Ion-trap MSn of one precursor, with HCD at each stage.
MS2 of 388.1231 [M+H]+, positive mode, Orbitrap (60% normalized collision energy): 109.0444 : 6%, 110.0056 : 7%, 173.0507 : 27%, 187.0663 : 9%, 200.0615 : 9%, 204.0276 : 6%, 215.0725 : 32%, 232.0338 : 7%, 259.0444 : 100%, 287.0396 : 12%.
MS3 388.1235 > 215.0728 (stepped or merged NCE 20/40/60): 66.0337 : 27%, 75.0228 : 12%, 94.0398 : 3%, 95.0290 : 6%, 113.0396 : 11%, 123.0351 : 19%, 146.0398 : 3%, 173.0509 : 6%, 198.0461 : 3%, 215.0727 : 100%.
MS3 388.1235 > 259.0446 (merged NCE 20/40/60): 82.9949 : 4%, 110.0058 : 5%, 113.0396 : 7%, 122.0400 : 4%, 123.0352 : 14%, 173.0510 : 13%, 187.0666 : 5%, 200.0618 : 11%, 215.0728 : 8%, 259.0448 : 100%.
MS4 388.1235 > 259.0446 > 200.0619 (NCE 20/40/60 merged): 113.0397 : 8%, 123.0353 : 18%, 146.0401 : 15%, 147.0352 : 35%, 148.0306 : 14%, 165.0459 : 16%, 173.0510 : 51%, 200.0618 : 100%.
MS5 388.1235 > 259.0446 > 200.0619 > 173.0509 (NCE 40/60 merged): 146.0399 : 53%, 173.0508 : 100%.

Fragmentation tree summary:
C18H19FN5O2S+ -(C7H11NO2S)-> C11H8FN4+
C18H19FN5O2S+ -(C6H11NO2)-> C12H8FN4S+ -(CHNS)-> C11H7FN3+ -(CHN)-> C10H6FN2+
FORMULA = C18H18FN5O2S
SMILES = c1cc2nnc(SCC(=O)NCC3CCCO3)n2nc1-c1ccc(F)cc1
